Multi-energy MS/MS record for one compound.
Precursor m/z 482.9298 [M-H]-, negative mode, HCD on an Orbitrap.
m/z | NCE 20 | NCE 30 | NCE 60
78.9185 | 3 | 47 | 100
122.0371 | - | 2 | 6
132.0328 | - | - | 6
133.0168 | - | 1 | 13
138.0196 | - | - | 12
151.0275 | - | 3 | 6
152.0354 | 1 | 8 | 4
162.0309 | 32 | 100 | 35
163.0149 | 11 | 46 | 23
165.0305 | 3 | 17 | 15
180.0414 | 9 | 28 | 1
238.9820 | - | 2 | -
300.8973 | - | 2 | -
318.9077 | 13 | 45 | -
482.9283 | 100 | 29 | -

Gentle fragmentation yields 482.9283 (C16H13Br2N4O4-) as the main ion, while stronger fragmentation makes 78.9185 (Br-) the main ion.
1. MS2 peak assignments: 318.9077 C9H9Br2N2O-, 180.0414 C7H6N3O3-, 165.0305 C7H5N2O3-, 163.0149 C7H3N2O3-, 162.0309 C7H4N3O2-, 138.0196 C6H4NO3-, 133.0168 C7H3NO2-, 78.9185 Br-
2. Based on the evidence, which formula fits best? C16H14Br2N4O4
3. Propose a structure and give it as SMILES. Cc1c(Br)cc(NCC(=O)NN=Cc2cc([N+](=O)[O-])ccc2O)cc1Br
4. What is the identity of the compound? L67
